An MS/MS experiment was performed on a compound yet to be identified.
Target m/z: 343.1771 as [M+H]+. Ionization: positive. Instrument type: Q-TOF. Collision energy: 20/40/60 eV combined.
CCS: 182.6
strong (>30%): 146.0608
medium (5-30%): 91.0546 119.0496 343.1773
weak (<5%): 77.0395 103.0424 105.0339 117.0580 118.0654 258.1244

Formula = C18H22N4O3
Groups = methoxy; secondary amine; nitrile; benzene ring; pyrazole
Smiles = CCn1cc(OC2COCC2NCc2ccc(OC)c(C#N)c2)cn1
